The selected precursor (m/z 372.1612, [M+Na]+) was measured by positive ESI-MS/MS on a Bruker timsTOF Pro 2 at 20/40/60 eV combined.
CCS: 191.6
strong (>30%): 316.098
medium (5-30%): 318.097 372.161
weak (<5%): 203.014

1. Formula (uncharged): C19H27NO3S
2. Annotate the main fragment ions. 316.098 C15H19NNaO3S+; 203.014 C9H8NaO2S+
3. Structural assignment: CC(C)CC(NC(=O)C1Cc2ccccc2S1)C(=O)OC(C)(C)C
